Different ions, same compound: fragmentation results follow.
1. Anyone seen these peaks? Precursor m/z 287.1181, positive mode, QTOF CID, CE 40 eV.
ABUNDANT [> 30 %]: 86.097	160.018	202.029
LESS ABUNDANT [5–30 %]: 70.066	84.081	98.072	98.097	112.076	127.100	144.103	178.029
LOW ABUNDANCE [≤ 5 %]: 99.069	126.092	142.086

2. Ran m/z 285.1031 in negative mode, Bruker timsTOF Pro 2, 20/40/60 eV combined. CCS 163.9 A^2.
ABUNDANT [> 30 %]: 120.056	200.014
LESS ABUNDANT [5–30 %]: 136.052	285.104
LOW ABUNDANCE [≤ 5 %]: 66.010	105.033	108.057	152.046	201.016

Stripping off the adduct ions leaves 286.1108 from 287.1181 as [M+H]+; 286.1104 from 285.1031 as [M-H]-.
Formula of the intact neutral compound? C11H18N4O3S. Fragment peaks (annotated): from the [M+H]+ precursor, 202.029 C6H8N3O3S+, 160.018 C4H6N3O2S+, 98.072 C4H8N3+, 86.097 C5H12N+, 84.081 C5H10N+. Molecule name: 2-[(5-ethyl-4H-1,2,4-triazol-3-yl)sulfonyl]-1-(piperidin-1-yl)ethan-1-one. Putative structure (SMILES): CCc1nnc(S(=O)(=O)CC(=O)N2CCCCC2)[nH]1.
